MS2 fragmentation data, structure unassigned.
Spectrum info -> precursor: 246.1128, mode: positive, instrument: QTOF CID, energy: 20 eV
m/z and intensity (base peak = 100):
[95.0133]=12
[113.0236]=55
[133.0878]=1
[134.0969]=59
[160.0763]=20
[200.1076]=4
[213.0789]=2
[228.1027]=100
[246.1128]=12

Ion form [M+H]+; neutral M computed as 246.1128 - 1.0073 = 245.1055.
At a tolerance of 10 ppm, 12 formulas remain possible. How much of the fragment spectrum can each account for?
C6H17ClFN5O2 +0.2 ppm, 64%
C14H15NO3 +1.3 ppm, 100%
C12H17F2NS +2.2 ppm, 45%
C11H16FNO4 -3.3 ppm, 50%
Scoring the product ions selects C14H15NO3 (mass error +1.3 ppm, RDBE 8).
Diagnostic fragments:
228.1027 C14H14NO2+, loss of water (H2O)
200.1076 C13H14NO+, loss of formic acid (or H2O + CO) (CH2O2)
160.0763 C10H10NO+, loss of C4H6O2
134.0969 C9H12N+, loss of C5H4O3
113.0236 C5H5O3+, loss of C9H11N
95.0133 C5H3O2+, loss of C9H13NO
Fragmentation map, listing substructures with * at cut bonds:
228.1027 *C(=O)C1(C(=O)N2CCc3c(C)cccc32)CC1
200.1076 *C1(C(=O)N2CCc3c(C)cccc32)CC1
160.0763 *C(=O)N1CCc2c(C)cccc21
134.0969 *N1CCc2c(C)cccc21
Hit: 1-(4-methyl-2,3-dihydro-1H-indole-1-carbonyl)cyclopropane-1-carboxylic acid, C14H15NO3, C1(C(=O)O)(C(=O)N2CCc3c(C)cccc32)CC1
